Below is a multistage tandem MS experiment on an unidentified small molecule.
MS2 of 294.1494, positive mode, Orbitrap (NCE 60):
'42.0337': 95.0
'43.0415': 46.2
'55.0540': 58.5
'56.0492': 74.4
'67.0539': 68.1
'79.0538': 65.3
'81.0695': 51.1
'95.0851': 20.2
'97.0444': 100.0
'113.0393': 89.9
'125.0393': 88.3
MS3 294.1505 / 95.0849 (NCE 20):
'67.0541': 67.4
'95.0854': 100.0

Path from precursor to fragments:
C16H21FNO3+, minus C9H10FNO3 gives C7H11+
{"adduct": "[M+H]+", "formula": "C16H20FNO3", "smiles": "O=C(COc1cccc(F)c1)N1CC(C2CCOCC2)C1"}
